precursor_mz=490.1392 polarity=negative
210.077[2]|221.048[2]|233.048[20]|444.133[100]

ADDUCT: [M+HCOO]-
CANDIDATE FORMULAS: C22H24ClN3O5 (+1.2 ppm), C12H21F6N5O6 (+3.1 ppm), C13H20F5N9OS (-4.9 ppm); 116 CHNOPSFCl formulas within 5 ppm
FORMULA: C22H24ClN3O5
GROUPS: amide, lactam, methoxy, aniline nitrogen, benzene ring, piperidine, aryl chloride
SMILES: COc1cc(C(=O)N2CCC3(CC2)NC(=O)c2ccc(Cl)cc2N3)cc(OC)c1OC
NAME: 7'-CHLORO-1-(3,4,5-TRIMETHOXYBENZOYL)-3',4'-DIHYDRO-1'H-SPIRO[PIPERIDINE-4,2'-QUINAZOLIN]-4'-ONE
INSTRUMENT: Orbitrap ID-X
COLLISION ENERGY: NCE 15
